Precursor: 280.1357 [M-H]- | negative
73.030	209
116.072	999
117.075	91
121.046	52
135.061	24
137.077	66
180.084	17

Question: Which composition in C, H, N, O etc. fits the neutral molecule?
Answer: C15H20FNO3
Question: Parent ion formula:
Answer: C15H19FNO3-
Question: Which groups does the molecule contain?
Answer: carboxylic acid; amide; benzene ring; aryl fluoride
Question: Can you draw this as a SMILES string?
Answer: CCC(C(=O)NC(C)C(C)C(=O)O)c1ccc(F)cc1
Question: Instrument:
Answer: Bruker timsTOF Pro 2
Question: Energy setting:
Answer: 40 eV
Question: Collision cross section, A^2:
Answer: 169.3
